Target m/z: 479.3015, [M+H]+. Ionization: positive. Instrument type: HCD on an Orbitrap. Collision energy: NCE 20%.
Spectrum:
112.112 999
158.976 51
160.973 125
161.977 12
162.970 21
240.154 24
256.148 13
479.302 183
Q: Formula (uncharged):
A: C28H38N4O3
Q: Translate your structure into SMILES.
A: COc1cc2c(NC3CCN(C)CC3)cc(-c3ccc(C)o3)nc2cc1OCCCN1CCCC1
